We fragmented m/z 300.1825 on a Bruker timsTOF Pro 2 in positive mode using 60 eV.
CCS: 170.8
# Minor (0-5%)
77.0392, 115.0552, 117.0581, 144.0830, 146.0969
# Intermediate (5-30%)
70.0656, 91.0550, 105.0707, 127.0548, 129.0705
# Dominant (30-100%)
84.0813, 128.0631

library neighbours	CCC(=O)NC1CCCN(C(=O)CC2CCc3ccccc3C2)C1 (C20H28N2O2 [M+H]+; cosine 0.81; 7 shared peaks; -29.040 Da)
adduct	[M+H]+
candidate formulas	C16H21N5O (+2.0 ppm), C8H25N7O3S (+4.2 ppm), C10H26ClN5O3 (+9.4 ppm); 17 CHNOPSFCl formulas within 10 ppm
formula	C16H21N5O
precursor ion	C16H22N5O+
diagnostic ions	91.0550 = benzyl/tropylium; 77.0392 = phenyl; 70.0656 = pyrrolinium (proline/pyrrolidine immonium)
name	2-[5-(3-phenylpropyl)-1H-1,2,3,4-tetrazol-1-yl]-1-(pyrrolidin-1-yl)ethan-1-one
smiles	O=C(Cn1nnnc1CCCc1ccccc1)N1CCCC1
